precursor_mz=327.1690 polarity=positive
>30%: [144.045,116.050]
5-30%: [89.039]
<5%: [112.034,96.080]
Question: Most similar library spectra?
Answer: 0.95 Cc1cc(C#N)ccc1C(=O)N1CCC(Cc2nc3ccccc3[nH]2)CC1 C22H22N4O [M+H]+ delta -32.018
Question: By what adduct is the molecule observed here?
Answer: [M+Na]+
Question: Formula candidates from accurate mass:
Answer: C17H24N2O3 (+3.6 ppm), C14H28N2O3S (-7.5 ppm), C12H24F4N2O2 (+7.9 ppm); 17 CHNOPSFCl formulas within 10 ppm
Question: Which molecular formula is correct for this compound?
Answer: C17H24N2O3
Question: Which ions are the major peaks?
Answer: 144.045 C9H6NO+, 116.050 C8H6N+, 89.039 C7H5+
Question: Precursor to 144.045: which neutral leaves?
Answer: C8H18NNaO2
Question: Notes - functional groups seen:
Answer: amide, lactam, methoxy, benzene ring
Question: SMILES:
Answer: COCCN1CCCN(C(=O)C(C)c2ccccc2)CC1=O
Question: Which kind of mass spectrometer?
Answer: Bruker timsTOF Pro 2
Question: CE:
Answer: 40 eV
Question: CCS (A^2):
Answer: 167.9
